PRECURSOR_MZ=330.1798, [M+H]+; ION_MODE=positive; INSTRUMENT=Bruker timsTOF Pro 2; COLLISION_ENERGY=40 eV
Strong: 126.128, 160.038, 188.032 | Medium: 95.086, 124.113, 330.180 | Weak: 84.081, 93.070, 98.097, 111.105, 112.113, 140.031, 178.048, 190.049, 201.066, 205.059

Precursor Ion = C16H23F3N3O+
Fragments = 188.032 C8H5F3NO+, 160.038 C7H5F3N+, 126.128 C8H16N+, 124.113 C8H14N+, 95.086 C7H11+
Formula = C16H22F3N3O
Groups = amide; tertiary amine; pyridine; trifluoromethyl
Smiles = Cc1ncc(C(F)(F)F)cc1C(=O)NCC1CCCCN(C)C1
Name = 2-methyl-N-[(1-methylazepan-3-yl)methyl]-5-(trifluoromethyl)pyridine-3-carboxamide
